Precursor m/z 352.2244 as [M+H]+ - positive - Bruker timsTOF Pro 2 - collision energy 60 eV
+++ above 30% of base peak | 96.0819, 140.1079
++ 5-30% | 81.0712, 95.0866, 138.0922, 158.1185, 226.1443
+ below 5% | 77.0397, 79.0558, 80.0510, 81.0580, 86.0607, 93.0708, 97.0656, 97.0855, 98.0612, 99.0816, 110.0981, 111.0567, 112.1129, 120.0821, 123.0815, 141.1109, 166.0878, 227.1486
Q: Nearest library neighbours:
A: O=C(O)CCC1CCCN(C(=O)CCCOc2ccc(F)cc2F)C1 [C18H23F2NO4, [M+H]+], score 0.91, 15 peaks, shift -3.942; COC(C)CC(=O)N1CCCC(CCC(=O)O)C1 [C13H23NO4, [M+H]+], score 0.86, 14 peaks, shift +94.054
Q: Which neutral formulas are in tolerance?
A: C18H29N3O4 (+3.8 ppm), C15H33N3O4S (-5.8 ppm), C13H30ClN7O2 (+6.2 ppm), C14H31FN5O2P (-8.0 ppm); 26 CHNOPSFCl formulas within 10 ppm
Q: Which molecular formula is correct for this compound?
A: C18H29N3O4
Q: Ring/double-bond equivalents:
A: 6
Q: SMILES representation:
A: CC(C)(C)c1noc(CCCC(=O)N2CCCC(CCC(=O)O)C2)n1
